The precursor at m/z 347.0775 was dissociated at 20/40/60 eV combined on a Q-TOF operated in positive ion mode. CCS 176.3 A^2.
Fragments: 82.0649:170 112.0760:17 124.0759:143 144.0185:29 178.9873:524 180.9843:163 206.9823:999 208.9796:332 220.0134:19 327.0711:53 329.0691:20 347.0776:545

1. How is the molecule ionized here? [M+H]+
2. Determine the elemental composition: C15H14ClF3N2O2
3. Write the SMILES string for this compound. Cc1noc(C)c1CCNC(=O)c1ccc(Cl)c(C(F)(F)F)c1
